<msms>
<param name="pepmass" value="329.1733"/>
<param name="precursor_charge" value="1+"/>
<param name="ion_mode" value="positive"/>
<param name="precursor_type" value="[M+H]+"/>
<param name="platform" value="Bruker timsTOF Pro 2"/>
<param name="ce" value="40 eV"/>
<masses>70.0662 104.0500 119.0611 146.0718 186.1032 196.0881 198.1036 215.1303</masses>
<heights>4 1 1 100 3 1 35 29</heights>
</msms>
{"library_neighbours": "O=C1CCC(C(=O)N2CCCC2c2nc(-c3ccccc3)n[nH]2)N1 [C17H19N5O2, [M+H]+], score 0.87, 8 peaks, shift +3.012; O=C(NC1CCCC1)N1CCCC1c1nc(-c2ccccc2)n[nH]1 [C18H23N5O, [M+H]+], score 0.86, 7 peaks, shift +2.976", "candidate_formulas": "C21H25FS (-0.2 ppm), C11H23F3N6S (+1.0 ppm), C16H20N6O2 (+3.8 ppm), C13H24ClF3N4 (+5.7 ppm); 41 CHNOPSFCl formulas within 10 ppm", "formula": "C16H20N6O2", "fragments": "215.1303 C12H15N4+; 198.1036 C12H12N3+; 146.0718 C8H8N3+", "smiles": "CC(NC(N)=O)C(=O)N1CCCC1c1nc(-c2ccccc2)n[nH]1"}
